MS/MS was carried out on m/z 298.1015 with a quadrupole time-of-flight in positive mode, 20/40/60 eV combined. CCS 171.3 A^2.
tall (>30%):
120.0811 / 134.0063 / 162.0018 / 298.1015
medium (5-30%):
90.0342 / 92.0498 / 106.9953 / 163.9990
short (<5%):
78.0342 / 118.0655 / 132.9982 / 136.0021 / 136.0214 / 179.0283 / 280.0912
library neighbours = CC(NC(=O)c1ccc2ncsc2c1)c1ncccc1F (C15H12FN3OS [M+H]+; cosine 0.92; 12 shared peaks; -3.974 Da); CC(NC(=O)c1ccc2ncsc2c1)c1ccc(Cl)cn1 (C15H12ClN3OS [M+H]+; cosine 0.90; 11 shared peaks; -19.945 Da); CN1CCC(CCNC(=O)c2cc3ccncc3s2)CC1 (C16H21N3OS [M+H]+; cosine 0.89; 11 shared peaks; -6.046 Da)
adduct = [M+H]+
candidate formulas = C10H14F3N3O4 (+2.0 ppm), C16H15N3OS (+2.2 ppm), C14H20NO2PS (-3.4 ppm), C10H17ClF5NO (+7.9 ppm); 36 CHNOPSFCl formulas within 10 ppm
formula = C16H15N3OS
groups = amide; benzene ring; pyridine; thiazole
smiles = CCC(NC(=O)c1ccc2ncsc2c1)c1ccccn1
